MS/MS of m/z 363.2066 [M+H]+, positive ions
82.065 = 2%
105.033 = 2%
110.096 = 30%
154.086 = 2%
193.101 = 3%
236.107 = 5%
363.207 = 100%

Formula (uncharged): C23H26N2O2. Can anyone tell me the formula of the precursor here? C23H27N2O2+. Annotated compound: Solifenacin. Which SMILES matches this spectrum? O=C(OC1CN2CCC1CC2)N1CCc2ccccc2C1c1ccccc1. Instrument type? Orbitrap ID-X. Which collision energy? NCE 20.
